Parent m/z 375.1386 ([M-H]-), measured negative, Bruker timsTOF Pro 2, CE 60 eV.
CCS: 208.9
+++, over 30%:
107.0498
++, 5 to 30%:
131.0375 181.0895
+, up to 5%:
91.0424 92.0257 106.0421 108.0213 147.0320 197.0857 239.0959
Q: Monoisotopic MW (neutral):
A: 376.1457
Q: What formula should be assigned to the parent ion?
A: C19H23N2O4S-
Q: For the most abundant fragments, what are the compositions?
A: 147.0320 C8H5NO2-, 131.0375 C8H5NO-, 107.0498 C7H7O-
Q: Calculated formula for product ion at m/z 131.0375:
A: C8H5NO-
Q: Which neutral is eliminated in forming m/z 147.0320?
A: C11H18NO2S
Q: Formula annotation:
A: C19H24N2O4S
Q: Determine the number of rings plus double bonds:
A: 9
Q: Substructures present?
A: amide, sulfonamide, benzene ring
Q: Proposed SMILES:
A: Cc1ccccc1OCC(=O)Nc1ccc(S(=O)(=O)N(C)C(C)C)cc1
